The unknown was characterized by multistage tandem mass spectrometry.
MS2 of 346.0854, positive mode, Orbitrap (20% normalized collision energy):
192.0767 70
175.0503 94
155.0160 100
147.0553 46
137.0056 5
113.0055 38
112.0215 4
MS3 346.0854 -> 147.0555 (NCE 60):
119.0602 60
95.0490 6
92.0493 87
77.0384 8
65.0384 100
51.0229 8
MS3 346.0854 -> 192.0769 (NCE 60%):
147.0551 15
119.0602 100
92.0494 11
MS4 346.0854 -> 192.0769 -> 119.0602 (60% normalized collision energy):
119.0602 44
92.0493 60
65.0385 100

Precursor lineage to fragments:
C16H16N3O4S+ -(C8H9NO3S)-> C8H7N2O+
C16H16N3O4S+ -(C7H6O2S)-> C9H10N3O2+ -(C2H3NO2)-> C7H7N2+
1. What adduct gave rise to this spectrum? [M+H]+
2. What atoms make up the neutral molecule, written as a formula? C16H15N3O4S
3. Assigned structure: O=C(O)CC(NC(=O)Cn1c(=O)[nH]c2ccccc21)c1cccs1
